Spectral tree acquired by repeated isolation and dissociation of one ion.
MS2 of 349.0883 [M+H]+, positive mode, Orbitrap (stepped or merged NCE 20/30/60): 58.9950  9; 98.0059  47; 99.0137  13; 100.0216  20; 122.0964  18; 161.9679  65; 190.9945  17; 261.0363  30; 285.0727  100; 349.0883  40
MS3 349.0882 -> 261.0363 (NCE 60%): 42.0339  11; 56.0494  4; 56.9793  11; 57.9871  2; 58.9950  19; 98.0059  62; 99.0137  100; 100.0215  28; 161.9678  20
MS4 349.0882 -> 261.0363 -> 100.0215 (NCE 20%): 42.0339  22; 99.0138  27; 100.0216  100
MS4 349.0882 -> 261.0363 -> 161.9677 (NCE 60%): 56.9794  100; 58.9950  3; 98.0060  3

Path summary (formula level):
C13H21N2O5S2+ -(C4H8O2)-> C9H13N2O3S2+ -(C5H7NO3S)-> C4H6NS+
C13H21N2O5S2+ -(C4H8O2)-> C9H13N2O3S2+ -(C5H9NO)-> C4H4NO2S2+
Write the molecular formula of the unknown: C13H20N2O5S2. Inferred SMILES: Cc1ncc(S(=O)(=O)N2CCC(O)(C(C)(C)C(=O)O)CC2)s1.
